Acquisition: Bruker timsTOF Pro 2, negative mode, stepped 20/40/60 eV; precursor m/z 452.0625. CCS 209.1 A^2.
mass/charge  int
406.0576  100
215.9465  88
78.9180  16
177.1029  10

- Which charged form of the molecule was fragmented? [M+HCOO]-
- Candidate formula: C18H19BrFN3O2
- List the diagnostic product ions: 78.9180 = bromide
- Connectivity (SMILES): CC(C)NC(=O)Nc1ccc(CNC(=O)c2ccc(F)cc2Br)cc1
